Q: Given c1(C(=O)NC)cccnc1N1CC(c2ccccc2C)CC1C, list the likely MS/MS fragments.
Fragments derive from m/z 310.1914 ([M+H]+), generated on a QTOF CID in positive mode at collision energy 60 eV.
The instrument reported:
big peaks (>30%): 78.0341 [C5H4N+] 91.0545 [C7H7+] 105.0701 [C8H9+] 106.0290 [C6H4NO+] 115.0546 [C9H7+] 128.0625 [C10H8+] 129.0702 [C10H9+] 141.0705 [C11H9+] 142.0782 [C11H10+] 145.0750 [C9H9N2+] 147.0560 [C8H7N2O+]
mid-size peaks (5-30%): 77.0387 [C6H5+] 79.0545 [C6H7+] 93.0450 [C5H5N2+] 103.0546 [C8H7+] 121.0401 [C6H5N2O+]
Ion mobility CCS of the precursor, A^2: 177.6
